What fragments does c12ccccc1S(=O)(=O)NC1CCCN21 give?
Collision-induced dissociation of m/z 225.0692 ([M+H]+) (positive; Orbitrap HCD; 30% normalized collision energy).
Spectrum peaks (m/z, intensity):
 mass/charge    abundance   annotation
--------------------------------------
    104.0495          4.7       C7H6N+
    117.0700         14.2        C9H9+
    143.0732          6.3      C10H9N+
    144.0809        100.0     C10H10N+
    145.0649          3.3
    148.0217         29.3      C8H6NS+
    155.0604          2.4
    162.0374         32.3      C9H8NS+
    165.0069         14.8
    190.0323          4.3    C10H8NOS+
    225.0697         37.9 C10H13N2O2S+
